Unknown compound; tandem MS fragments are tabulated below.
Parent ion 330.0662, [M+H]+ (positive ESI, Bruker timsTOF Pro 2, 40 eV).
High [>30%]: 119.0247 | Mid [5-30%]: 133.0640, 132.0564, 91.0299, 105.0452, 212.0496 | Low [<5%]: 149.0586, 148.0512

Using [M+H]+, the arithmetic 330.0662 - 1.0073 gives 329.0589 Da for M.
84 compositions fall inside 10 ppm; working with C14H11N5O3S (+2.0 ppm; RDBE 12).
The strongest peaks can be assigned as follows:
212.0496 C8H10N3O2S+, loss of C6H2N2O
132.0564 C7H6N3+, loss of C7H6N2O3S
119.0247 C6H3N2O+, loss of C8H9N3O2S
91.0299 C5H3N2+, loss of C9H9N3O3S
Substructure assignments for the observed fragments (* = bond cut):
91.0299 *c1cc(C#N)c[nH]1
Identified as o1nc(-c2cccc(NS(C)(=O)=O)c2)nc1-c1cc(C#N)c[nH]1 (molecular formula C14H11N5O3S).
